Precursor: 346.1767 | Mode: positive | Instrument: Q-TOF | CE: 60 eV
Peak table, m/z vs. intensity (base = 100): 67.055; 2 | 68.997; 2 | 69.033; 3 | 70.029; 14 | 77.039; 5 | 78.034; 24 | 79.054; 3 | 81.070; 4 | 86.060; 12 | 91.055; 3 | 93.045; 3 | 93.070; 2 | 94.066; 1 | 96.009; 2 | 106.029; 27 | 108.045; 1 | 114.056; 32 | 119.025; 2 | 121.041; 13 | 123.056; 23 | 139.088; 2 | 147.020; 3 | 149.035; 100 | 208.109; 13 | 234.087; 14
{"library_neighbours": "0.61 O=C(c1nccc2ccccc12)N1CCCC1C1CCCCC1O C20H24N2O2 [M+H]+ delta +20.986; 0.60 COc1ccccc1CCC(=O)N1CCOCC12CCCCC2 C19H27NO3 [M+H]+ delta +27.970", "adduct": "[M+H]+", "neutral_mass": "345.1689", "candidate_formulas": "C11H23N9O2S (-0.3 ppm), C18H23N3O4 (+1.6 ppm), C16H28NO5P (-3.1 ppm), C11H28N3O7P (+8.5 ppm), C16H22F3N3O2 (+8.7 ppm); 47 CHNOPSFCl formulas within 10 ppm", "formula": "C18H23N3O4", "fragments": "234.087 C11H12N3O3+; 149.035 C7H5N2O2+; 123.056 C6H7N2O+; 121.041 C6H5N2O+; 114.056 C5H8NO2+; 106.029 C6H4NO+; 78.034 C5H4N+; 70.029 C3H4NO+", "groups": "amide, pyridine, morpholine", "name": "rac-(2R,3S)-2-cyclopropyl-N-[5-(morpholine-4-carbonyl)pyridin-2-yl]oxolane-3-carboxamide", "smiles": "O=C(Nc1ccc(C(=O)N2CCOCC2)cn1)C1CCOC1C1CC1"}
